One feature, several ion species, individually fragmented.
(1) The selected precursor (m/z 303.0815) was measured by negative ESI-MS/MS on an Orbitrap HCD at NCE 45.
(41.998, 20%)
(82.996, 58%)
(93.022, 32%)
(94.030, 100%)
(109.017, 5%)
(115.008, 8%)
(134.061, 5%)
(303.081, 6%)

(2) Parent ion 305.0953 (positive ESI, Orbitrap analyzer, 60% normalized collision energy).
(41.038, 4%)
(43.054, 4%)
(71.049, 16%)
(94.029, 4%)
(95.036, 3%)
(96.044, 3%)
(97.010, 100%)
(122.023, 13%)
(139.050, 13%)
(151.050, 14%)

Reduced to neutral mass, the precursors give 304.0888 from 303.0815 as [M-H]-, 304.0880 from 305.0953 as [M+H]+.
Question: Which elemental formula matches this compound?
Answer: C15H16N2O3S
Question: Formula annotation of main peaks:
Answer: from the [M-H]- precursor, 134.061 C8H8NO-, 94.030 C5H4NO-, 93.022 C5H3NO-, 82.996 C4H3S-, 41.998 CNO-
Question: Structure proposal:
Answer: O=C(NCc1cccs1)c1ccnc(OC2CCOC2)c1
